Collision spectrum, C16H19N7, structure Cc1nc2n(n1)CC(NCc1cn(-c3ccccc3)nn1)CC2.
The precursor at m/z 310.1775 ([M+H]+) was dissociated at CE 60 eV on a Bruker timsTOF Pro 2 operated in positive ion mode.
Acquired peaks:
77.0387 30 C6H5+
78.0338 18
93.0575 11
117.0575 12
130.0651 22
134.0718 29 C7H8N3+
136.0873 100 C7H10N3+
145.0766 15
